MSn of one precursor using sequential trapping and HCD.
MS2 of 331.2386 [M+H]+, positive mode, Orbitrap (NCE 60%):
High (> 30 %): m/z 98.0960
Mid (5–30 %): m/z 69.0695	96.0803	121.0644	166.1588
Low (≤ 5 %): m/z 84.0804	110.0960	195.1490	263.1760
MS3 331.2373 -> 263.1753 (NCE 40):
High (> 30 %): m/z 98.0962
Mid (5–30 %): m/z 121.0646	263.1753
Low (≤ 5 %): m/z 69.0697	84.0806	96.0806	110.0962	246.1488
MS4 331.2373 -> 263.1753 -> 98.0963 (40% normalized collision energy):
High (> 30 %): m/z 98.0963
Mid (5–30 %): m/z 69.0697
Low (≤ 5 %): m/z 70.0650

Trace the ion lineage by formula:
C20H31N2O2+ -(C5H8)-> C15H23N2O2+ -(C9H11NO2)-> C6H12N+
formula: C20H30N2O2
smiles: C1CCC(N2CCC(CNC(=O)COc3cccc(C)c3)CC2)C1
